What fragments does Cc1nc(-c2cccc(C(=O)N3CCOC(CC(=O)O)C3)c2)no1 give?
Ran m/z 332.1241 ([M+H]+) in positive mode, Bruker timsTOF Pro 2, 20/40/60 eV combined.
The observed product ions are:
# m/z  intensidad (%)  asignación
90.035  5  C6H4N+
117.046  13  C7H5N2+
128.071  5  C6H10NO2+
159.056  9  C9H7N2O+
187.051  100  C10H7N2O2+
272.104  3  C14H14N3O3+
332.125  8  C16H18N3O5+
